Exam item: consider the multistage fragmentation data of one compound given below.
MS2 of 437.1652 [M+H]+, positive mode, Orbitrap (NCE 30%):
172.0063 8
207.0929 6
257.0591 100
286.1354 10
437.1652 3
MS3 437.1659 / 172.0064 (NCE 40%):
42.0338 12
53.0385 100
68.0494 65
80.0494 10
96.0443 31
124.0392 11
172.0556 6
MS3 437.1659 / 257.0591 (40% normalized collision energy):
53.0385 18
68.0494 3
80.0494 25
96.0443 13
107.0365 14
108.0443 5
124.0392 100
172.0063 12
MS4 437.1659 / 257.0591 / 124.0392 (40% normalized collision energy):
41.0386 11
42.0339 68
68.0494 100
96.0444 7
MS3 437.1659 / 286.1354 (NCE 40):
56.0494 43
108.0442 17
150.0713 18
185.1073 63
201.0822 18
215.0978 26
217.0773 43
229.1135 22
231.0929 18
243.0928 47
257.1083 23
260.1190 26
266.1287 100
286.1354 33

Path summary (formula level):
C20H26FN4O4S+, minus C14H20FN3O gives C6H6NO3S+
C20H26FN4O4S+, minus C10H13FN2 gives C10H13N2O4S+
C20H26FN4O4S+, minus C4H9NO3S gives C16H17FN3O+
formula: C20H25FN4O4S
smiles: Cn1cc(S(=O)(=O)N2CCOCC2)cc1C(=O)N1CCN(c2ccc(F)cc2)CC1
name: 4-({5-[4-(4-FLUOROPHENYL)PIPERAZINE-1-CARBONYL]-1-METHYL-1H-PYRROL-3-YL}SULFONYL)MORPHOLINE
